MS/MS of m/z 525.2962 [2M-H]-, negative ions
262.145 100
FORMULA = C15H21NO3
INSTRUMENT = Bruker timsTOF Pro 2
COLLISION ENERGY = 20/40/60 eV combined
CCS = 227.6
